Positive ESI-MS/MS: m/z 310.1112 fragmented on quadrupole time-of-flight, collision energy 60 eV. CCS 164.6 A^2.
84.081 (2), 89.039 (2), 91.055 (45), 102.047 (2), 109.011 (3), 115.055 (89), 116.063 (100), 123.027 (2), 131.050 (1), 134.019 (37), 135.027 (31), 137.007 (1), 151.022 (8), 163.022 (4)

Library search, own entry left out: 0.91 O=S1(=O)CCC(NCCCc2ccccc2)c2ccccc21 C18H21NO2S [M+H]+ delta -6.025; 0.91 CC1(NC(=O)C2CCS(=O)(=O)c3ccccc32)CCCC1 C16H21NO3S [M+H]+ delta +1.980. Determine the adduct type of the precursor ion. [M+H]+. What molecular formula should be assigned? C15H19NO4S. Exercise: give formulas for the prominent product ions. 116.063 C9H8+; 115.055 C9H7+; 91.055 C7H7+. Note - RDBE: 7. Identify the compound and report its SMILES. CC1OCCC1NC(=O)C1CCS(=O)(=O)c2ccccc21. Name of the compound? N-(2-methyloxolan-3-yl)-1,1-dioxo-3,4-dihydro-2H-1lambda6-benzothiopyran-4-carboxamide.
